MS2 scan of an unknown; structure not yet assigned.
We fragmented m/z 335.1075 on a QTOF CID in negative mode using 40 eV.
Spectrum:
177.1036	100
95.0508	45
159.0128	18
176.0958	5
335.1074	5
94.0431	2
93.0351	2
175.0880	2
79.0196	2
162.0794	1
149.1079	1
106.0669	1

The [M-H]- assignment implies a neutral mass of 335.1075 + 1.0073 = 336.1148 Da.
Within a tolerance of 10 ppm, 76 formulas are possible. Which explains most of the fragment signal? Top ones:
C14H14F2N6O2 +0.4 ppm, 100%
C9H20N8O2S2 -0.9 ppm, 100%
C16H20N2O4S +1.2 ppm, 100%
Fragment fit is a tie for C16H20N2O4S and C14H14F2N6O2. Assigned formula C16H20N2O4S (+1.2 ppm, RDBE 8).
Product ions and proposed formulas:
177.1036 C10H13N2O-, loss of C6H6O3S
176.0958 C10H12N2O-, loss of C6H7O3S
159.0128 C6H7O3S-, loss of C10H12N2O
95.0508 C6H7O-, loss of C10H12N2O3S
Q: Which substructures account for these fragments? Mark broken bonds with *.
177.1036 *Nc1cc(C(=O)N(C)C)ccc1C
176.0958 *Nc1cc(C(=O)N(C)C)ccc1C
159.0128 *S(=O)(=O)c1cc(C)oc1C
95.0508 *c1cc(C)oc1C
Result: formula C16H20N2O4S, SMILES Cc1cc(S(=O)(=O)Nc2cc(C(=O)N(C)C)ccc2C)c(C)o1
Remember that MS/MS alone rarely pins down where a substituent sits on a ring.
